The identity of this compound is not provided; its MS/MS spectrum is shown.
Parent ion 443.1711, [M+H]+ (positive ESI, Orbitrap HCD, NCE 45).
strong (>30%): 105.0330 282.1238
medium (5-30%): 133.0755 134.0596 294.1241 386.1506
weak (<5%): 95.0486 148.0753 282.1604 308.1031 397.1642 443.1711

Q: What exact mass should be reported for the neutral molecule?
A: 442.1641
Q: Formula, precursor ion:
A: C25H23N4O4+
Q: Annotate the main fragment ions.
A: 282.1238 C16H16N3O2+; 133.0755 C8H9N2+; 105.0330 C7H5O+
Q: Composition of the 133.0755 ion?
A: C8H9N2+
Q: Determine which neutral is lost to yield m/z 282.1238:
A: C9H7NO2
Q: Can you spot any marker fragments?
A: 105.0330 = benzoyl
Q: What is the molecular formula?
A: C25H22N4O4
Q: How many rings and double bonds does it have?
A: 17
Q: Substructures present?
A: amide, methoxy, benzene ring, pyrimidine
Q: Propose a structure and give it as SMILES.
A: COc1ccc(-n2c(C)nc3ccc(NC(=O)CNC(=O)c4ccccc4)cc3c2=O)cc1
